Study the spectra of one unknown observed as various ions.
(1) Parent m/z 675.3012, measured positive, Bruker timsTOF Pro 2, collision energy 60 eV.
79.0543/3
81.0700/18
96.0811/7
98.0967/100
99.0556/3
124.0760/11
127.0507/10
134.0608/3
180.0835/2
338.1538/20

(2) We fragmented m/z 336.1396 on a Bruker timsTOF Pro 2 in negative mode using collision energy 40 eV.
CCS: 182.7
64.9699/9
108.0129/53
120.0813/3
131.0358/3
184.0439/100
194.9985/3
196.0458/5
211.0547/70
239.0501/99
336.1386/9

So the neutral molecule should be 337.1470 from 675.3012 as [2M+H]+, 337.1469 from 336.1396 as [M-H]-.
MolecularFormula:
C16H23N3O3S
Formula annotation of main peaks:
from the [2M+H]+ precursor, 134.0608 C8H8NO+, 124.0760 C7H10NO+, 98.0967 C6H12N+, 96.0811 C6H10N+, 81.0700 C6H9+
What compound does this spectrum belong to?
(1R,5S)-N-{[3-(ethylsulfamoyl)phenyl]methyl}-3-azabicyclo[3.2.0]heptane-3-carboxamide
Resolved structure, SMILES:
CCNS(=O)(=O)c1cccc(CNC(=O)N2CC3CCC3C2)c1
